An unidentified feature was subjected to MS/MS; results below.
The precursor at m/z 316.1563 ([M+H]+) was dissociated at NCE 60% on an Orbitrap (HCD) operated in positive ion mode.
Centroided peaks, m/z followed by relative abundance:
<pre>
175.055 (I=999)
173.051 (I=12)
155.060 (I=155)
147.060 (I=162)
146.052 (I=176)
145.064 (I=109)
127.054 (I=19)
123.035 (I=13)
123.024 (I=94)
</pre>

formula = C16H18FN5O
smiles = CCCCn1nnnc1NCc1ccc(-c2ccc(F)cc2)o1
